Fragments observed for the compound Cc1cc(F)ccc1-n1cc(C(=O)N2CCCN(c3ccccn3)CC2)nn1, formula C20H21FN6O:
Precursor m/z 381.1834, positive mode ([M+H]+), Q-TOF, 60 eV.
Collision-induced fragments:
```
[78.0344,139]
[101.0393,70]
[107.0610,264]
[109.0456,250]
[119.0609,131]
[121.0767,352]
[130.0662,68]
[133.0452,67]
[133.0770,94]
[135.0490,321]
[147.0921,78]
[148.0562,540]
[150.0718,69]
[158.0604,65]
[160.0556,66]
[161.0642,107]
[163.0437,87]
[176.0514,222]
[176.0844,78]
[178.0674,999]
```
